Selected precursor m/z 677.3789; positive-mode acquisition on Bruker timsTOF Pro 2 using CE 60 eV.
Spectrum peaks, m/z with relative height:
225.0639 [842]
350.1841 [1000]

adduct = [2M+Na]+
formula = C19H25N3O2
smiles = O=C1CC(CNC(=O)N(C2CCCC2)C2CC2)c2ccccc2N1
